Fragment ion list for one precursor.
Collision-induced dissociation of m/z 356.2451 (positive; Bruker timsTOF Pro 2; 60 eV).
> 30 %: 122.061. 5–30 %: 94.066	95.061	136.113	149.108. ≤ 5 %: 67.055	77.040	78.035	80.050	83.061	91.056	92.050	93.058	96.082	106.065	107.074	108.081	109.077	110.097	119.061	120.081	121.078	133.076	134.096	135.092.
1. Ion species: [M+H]+
2. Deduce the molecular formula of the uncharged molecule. C20H29N5O
3. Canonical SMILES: Cc1ccc(C(=O)NCC2CCCN(C3CC3)C2c2ccnn2C)n1C
